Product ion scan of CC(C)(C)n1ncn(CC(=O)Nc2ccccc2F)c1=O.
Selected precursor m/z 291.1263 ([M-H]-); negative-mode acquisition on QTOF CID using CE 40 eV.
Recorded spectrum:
```text
(83.013 23)
(84.020 14)
(97.028 37)
(110.041 100)
(118.028 10)
(140.083 70)
(142.041 15)
(144.057 17)
(145.041 23)
(152.084 17)
(171.042 14)
(172.051 32)
```
CCS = 171.9
